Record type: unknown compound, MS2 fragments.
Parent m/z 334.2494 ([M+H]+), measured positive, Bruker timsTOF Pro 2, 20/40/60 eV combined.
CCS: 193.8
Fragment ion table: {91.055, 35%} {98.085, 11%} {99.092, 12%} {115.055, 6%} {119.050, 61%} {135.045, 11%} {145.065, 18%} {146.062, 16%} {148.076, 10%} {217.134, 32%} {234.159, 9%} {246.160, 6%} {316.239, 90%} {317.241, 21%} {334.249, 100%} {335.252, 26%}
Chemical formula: C19H31N3O2
SMILES: CC(C)C(C)(O)CNC(=O)c1cccc(CN2CCN(C)CC2)c1
What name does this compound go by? N-(2-hydroxy-2,3-dimethylbutyl)-3-[(4-methylpiperazin-1-yl)methyl]benzamide
